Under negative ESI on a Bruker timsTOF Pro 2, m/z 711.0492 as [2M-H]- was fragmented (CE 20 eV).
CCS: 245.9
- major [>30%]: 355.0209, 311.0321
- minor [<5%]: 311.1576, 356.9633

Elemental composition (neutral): C17H12N2O3S2. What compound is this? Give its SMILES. c1(C(=O)N2CC(C(=O)O)c3ccccc32)csc(-c2ccsc2)n1.
